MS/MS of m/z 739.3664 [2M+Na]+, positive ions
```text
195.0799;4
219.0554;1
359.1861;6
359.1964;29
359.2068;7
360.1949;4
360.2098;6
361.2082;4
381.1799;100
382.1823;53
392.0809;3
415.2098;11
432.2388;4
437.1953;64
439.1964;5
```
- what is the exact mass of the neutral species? 358.1893
- Provide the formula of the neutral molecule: C20H26N2O4
- Please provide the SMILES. COc1cc(C(=O)N(Cc2ccccc2)C2CC(C)(C)OC2(C)C)on1
- Instrument: Bruker timsTOF Pro 2
- Which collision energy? 20/40/60 eV combined
- CCS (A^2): 266.1
